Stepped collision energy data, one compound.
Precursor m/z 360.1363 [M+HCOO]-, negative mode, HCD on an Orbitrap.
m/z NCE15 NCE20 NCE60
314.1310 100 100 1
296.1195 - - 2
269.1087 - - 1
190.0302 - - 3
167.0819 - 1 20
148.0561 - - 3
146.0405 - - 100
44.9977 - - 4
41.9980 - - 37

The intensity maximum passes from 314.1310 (C17H17FN3O2-) at low energy to 146.0405 (C9H5FN-) at high energy.
Q: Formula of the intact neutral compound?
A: C17H18FN3O2
Q: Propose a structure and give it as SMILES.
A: NC(=O)C1(NC(=O)c2cnc3ccc(F)cc3c2)CCCCC1
